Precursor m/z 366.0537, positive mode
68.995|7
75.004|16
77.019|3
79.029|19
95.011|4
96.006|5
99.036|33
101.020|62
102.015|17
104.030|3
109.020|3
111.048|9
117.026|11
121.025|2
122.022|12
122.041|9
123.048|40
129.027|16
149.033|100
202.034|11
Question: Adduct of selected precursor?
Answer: [M+H]+
Question: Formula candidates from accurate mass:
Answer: C14H15F3NO3PS (+0.5 ppm), C15H9F2N3O6 (+1.3 ppm), C13H11F4N3O3S (+1.9 ppm), C13H14F2NO7P (-3.2 ppm); 141 CHNOPSFCl formulas within 10 ppm
Question: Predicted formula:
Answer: C13H11F4N3O3S
Question: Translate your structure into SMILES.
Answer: CS(=O)(=O)c1ccc(F)c(NC(=O)Cn2ccc(C(F)(F)F)n2)c1
Question: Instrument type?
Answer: Bruker timsTOF Pro 2
Question: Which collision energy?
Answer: 60 eV
Question: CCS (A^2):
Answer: 172.2
